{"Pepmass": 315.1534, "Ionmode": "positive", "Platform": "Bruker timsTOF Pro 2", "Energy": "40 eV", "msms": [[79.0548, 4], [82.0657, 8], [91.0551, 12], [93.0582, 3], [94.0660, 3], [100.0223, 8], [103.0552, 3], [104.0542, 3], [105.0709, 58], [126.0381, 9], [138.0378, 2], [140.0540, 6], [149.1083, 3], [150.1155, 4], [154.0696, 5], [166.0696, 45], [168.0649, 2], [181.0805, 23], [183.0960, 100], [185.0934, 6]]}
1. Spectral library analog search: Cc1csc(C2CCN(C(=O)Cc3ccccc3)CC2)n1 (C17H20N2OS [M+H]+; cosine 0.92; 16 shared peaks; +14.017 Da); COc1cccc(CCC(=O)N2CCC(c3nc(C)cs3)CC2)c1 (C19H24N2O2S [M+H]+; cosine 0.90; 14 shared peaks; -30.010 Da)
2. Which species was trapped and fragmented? [M+H]+
3. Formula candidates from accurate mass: C12H21F3N2O4 (+2.5 ppm), C18H22N2OS (+2.7 ppm), C15H20F2N2O3 (+6.1 ppm), C20H20F2O (-6.7 ppm); 40 CHNOPSFCl formulas within 10 ppm
4. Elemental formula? C18H22N2OS
5. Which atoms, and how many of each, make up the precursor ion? C18H23N2OS+
6. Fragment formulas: 183.0960 C9H15N2S+; 166.0696 C9H12NS+; 105.0709 C8H9+
7. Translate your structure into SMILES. Cc1csc(C2CCN(C(=O)CCc3ccccc3)CC2)n1
